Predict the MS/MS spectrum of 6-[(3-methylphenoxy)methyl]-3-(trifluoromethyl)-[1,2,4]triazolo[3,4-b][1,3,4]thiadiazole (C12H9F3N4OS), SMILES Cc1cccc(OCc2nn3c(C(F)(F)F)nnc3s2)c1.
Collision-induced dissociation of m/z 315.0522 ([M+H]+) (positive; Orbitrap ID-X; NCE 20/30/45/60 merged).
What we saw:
45.0333: 27
57.9869: 9
84.9851: 10
91.0539: 42 = C7H7+
93.0695: 11 = C7H9+
95.0488: 7 = C6H7O+
107.0488: 6 = C7H7O+
108.0566: 29
109.0645: 13 = C7H9O+
112.9664: 12
118.0648: 6
119.0601: 7
121.0644: 40 = C8H9O+
146.0597: 72
147.0673: 6
178.9959: 14
180.9915: 48
199.0021: 18
208.0024: 77
315.0521: 100 = C12H10F3N4OS+
